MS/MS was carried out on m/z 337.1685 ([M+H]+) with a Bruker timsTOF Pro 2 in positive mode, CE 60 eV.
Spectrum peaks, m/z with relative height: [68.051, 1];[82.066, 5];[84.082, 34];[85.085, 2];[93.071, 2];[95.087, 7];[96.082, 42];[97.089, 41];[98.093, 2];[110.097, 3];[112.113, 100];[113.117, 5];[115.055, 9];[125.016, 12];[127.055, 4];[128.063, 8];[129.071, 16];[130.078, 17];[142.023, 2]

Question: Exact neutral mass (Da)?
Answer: 336.1605
Question: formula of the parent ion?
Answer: C18H26ClN2O2+
Question: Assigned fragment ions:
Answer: 130.078 C10H10+, 129.071 C10H9+, 125.016 C7H6Cl+, 115.055 C9H7+, 112.113 C7H14N+, 97.089 C6H11N+, 96.082 C6H10N+, 84.082 C5H10N+
Question: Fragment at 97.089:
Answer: C6H11N+
Question: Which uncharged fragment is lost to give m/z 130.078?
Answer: C8H16ClN2O2
Question: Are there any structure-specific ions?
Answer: 125.016 = chlorobenzyl
Question: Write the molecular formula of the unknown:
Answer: C18H25ClN2O2
Question: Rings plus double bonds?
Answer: 7
Question: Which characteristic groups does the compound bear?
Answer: alcohol, urea, benzene ring, pyrrolidine, aryl chloride
Question: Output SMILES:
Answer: CC(C)(O)C1CCCN1C(=O)NC1CC(c2ccccc2Cl)C1
